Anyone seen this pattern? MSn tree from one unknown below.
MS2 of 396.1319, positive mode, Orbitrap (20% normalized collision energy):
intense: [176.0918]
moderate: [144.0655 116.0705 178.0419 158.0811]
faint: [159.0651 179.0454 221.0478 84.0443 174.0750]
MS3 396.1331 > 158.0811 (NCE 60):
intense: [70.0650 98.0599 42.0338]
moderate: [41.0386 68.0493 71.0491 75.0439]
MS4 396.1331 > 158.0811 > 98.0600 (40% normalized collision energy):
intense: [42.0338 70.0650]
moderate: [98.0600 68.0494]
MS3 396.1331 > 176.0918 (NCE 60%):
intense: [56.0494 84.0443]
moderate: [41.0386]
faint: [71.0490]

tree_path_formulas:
C18H23ClN3O5+ -(C11H11ClN2O2)-> C7H12NO3+ -(C2H4O2)-> C5H8NO+
C18H23ClN3O5+ -(C11H9ClN2O)-> C7H14NO4+
What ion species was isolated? [M+H]+. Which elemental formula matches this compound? C18H22ClN3O5. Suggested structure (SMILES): COC(=O)CCC(NC(=O)NCCc1c[nH]c2ccc(Cl)cc12)C(=O)OC.
